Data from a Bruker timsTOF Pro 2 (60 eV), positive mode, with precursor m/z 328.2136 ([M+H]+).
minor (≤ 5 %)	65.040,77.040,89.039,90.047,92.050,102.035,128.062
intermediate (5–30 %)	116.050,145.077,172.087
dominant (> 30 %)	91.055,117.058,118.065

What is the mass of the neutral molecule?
327.2059
Motif-indicating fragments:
91.055 = benzyl/tropylium
Which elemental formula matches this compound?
C18H25N5O
Functional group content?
tertiary amine; benzene ring; morpholine; pyrrolidine
Deduced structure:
Cc1cc(CN2CCC(N3CCOCC3)C2)ccc1-n1cncn1
